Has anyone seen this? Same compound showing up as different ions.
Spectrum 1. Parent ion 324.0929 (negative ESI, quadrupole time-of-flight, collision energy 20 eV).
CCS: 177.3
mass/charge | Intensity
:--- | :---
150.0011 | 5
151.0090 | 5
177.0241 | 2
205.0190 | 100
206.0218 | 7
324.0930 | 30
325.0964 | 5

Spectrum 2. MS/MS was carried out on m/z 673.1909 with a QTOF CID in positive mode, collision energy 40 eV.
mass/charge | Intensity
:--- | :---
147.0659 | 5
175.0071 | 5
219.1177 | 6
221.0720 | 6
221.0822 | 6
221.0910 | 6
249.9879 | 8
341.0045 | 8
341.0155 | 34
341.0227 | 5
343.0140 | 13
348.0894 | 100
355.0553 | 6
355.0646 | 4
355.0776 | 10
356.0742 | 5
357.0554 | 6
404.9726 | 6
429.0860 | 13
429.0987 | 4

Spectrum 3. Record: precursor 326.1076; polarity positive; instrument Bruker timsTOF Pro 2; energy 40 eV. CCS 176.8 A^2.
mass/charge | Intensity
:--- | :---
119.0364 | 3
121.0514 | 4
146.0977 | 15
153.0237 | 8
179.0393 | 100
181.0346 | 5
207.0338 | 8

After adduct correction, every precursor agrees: 325.1002 from 324.0929 as [M-H]-; 325.1008 from 673.1909 as [2M+Na]+; 325.1003 from 326.1076 as [M+H]+.
FORMULA	C16H15N5OS
FRAGMENTS	from the [M-H]- precursor, 205.0190 C8H5N4OS-; 151.0090 C5H3N4S-
SMILES	CC(Sc1ncnc2[nH]cnc12)C(=O)N1CCc2ccccc21
